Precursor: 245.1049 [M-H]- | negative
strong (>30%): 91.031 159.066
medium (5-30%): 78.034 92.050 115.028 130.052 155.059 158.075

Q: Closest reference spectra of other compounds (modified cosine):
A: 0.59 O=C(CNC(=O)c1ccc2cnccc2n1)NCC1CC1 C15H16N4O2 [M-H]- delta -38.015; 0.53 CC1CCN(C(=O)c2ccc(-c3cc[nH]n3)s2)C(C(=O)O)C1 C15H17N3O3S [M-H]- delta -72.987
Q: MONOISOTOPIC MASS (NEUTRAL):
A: 246.1117
Q: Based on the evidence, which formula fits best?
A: C12H14N4O2
Q: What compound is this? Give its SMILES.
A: COC(=O)C1CCn2c(nnc2-c2ccc[nH]2)C1
Q: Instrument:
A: Bruker timsTOF Pro 2
Q: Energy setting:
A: 60 eV
Q: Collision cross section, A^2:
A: 159.9
